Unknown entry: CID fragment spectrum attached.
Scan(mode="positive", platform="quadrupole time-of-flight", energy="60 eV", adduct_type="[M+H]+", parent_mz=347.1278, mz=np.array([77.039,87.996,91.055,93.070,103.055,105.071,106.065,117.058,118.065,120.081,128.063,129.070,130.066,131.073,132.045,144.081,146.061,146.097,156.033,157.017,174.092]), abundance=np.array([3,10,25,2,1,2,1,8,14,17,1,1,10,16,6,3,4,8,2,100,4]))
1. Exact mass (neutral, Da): 346.1197
2. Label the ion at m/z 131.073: C9H9N+
3. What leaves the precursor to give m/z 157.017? C11H14N2O
4. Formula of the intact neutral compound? C17H19ClN4O2
5. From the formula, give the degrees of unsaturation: 10
6. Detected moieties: amide; lactam; benzene ring; pyrazole; aryl chloride
7. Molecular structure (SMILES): n1c(C(=O)NC2CCN(c3ccc(C)cc3)C2=O)c(Cl)c(C)n1C
